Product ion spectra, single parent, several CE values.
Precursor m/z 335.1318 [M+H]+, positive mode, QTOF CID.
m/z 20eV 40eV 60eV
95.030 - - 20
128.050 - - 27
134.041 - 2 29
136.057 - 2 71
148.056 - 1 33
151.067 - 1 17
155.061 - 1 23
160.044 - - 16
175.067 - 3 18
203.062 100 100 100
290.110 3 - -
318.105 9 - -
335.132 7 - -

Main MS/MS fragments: 175.067 C10H8FN2+
Determine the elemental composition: C16H16F2N4O2
Annotation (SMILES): O=C(c1cnn(-c2ccccc2F)c1C)N1CC(F)CC1C(N)=O
